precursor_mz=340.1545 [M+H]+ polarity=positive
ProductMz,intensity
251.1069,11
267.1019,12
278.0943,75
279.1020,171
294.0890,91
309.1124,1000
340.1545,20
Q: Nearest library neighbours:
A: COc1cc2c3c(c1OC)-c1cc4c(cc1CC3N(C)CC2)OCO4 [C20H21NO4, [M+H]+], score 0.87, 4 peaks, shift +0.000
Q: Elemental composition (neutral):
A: C20H21NO4
Q: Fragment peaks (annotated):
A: 309.1124 C19H17O4+, 294.0890 C18H14O4+, 279.1020 C18H15O3+, 278.0943 C18H14O3+
Q: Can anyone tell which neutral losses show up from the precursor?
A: CH5N (methylamine) to 309.1124
Q: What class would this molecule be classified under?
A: Alkaloids and derivatives / Aporphines
Q: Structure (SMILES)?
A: COc1ccc2c(c1OC)CC1c3c(cc4c(c3-2)OCO4)CCN1C
Q: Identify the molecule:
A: Crebanine
Q: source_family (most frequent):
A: Menispermaceae
Q: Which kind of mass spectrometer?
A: Orbitrap ID-X
Q: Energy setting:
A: NCE 30
